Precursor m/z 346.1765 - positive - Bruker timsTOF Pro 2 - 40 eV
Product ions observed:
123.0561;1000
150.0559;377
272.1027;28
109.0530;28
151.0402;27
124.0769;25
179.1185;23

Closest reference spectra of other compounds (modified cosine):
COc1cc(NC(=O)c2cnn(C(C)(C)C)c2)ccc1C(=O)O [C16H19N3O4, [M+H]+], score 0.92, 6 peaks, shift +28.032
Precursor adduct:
[M+H]+
Possible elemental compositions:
C18H23N3O4 (+1.1 ppm), C14H30F2NO2PS (-3.1 ppm), C14H19N9O2 (+8.8 ppm); 47 CHNOPSFCl formulas within 10 ppm
So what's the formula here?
C18H23N3O4
Assigned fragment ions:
150.0559 C8H8NO2+; 123.0561 C6H7N2O+
Connectivity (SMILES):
c1c(NC(=O)c2cnn(C(C)(C)C)c2CC)ccc(C(=O)O)c1OC
